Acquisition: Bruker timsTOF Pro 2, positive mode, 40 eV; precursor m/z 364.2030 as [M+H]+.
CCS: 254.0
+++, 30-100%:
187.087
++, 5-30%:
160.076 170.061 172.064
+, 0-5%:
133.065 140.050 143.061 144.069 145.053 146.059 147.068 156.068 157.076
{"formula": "C22H25N3O2", "smiles": "COc1ccc(-c2n[nH]cc2CNCC2CCOC2c2ccccc2)cc1", "name": "{[3-(4-methoxyphenyl)-1H-pyrazol-4-yl]methyl}({[(2R,3S)-2-phenyloxolan-3-yl]methyl})amine"}
